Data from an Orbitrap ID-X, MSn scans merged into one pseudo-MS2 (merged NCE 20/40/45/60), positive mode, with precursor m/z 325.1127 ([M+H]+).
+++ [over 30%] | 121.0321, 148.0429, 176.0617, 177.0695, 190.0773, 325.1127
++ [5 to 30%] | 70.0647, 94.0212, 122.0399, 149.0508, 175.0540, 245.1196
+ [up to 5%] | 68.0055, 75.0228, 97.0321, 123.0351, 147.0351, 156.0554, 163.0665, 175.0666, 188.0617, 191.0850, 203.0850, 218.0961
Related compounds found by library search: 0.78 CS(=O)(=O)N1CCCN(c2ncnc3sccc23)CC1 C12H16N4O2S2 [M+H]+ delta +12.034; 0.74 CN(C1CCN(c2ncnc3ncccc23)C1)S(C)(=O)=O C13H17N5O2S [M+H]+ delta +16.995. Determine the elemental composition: C14H17FN4O2S. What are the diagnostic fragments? 70.0647 = pyrrolinium (proline/pyrrolidine immonium). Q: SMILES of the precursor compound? CN(C1CCN(c2ncnc3ccc(F)cc23)C1)S(C)(=O)=O.
